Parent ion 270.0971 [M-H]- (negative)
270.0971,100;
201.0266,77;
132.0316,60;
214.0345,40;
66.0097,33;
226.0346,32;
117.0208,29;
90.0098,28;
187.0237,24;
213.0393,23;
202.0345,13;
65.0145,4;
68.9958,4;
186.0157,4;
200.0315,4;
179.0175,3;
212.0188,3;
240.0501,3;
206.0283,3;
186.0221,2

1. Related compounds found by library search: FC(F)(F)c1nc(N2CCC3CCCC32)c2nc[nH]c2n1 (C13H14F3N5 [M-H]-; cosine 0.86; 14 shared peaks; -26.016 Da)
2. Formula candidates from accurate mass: C11H12F3N5 (-0.4 ppm), C7H18ClN5O4 (-1.3 ppm), C12H17NO6 (-4.5 ppm), C8H13F4N5O (-4.6 ppm); 10 CHNOPSFCl formulas within 5 ppm
3. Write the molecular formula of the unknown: C11H12F3N5
4. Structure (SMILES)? FC(F)(F)c1nc(N2CCCCC2)c2[nH]cnc2n1
5. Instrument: Orbitrap ID-X, MSn scans merged into one pseudo-MS2
6. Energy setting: stepped or merged NCE 20/40/60
